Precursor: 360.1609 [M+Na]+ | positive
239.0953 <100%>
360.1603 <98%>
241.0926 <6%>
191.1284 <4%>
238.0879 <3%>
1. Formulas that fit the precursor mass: C18H27NO3S (+1.5 ppm), C12H28N5O2PS (+4.6 ppm), C15H29Cl2N3O (+8.6 ppm), C8H22F3N7O4 (+9.3 ppm); 31 CHNOPSFCl formulas within 10 ppm
2. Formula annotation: C18H27NO3S
3. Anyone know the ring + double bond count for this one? 6
4. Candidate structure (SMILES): COc1cccc(CS(=O)CC(=O)NC2CCCCCCC2)c1
5. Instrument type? Bruker timsTOF Pro 2
6. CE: 20/40/60 eV combined
7. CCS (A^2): 193.2
